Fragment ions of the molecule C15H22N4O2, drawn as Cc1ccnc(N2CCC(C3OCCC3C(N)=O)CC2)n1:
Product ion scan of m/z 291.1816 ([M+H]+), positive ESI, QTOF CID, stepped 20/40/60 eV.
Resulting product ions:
strong (>30%): 122.072 [C6H8N3+] 291.183 [C15H23N4O2+]
medium (5-30%): 93.046 [C5H5N2+] 274.156 [C15H20N3O2+]
weak (<5%): 80.050 [C5H6N+] 91.055 [C7H7+] 110.072 [C5H8N3+] 136.088 [C7H10N3+] 148.088 [C8H10N3+] 174.103 [C10H12N3+] 186.103 [C11H12N3+] 188.119 [C11H14N3+]
CCS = 164.6
